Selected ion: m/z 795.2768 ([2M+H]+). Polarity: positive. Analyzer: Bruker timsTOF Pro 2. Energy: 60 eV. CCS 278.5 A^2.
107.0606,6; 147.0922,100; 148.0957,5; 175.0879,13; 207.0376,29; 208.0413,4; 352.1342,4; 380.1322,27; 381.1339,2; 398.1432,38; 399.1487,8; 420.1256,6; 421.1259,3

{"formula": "C20H17F2N5O2", "fragments": "380.1322 C20H16F2N5O+; 147.0922 C9H11N2+; 107.0606 C6H7N2+", "name": "1-(2,6-difluorophenyl)-N-[2-oxo-1-(pyridin-3-yl)piperidin-3-yl]-1H-pyrazole-3-carboxamide", "smiles": "O=C(NC1CCCN(c2cccnc2)C1=O)c1ccn(-c2c(F)cccc2F)n1"}
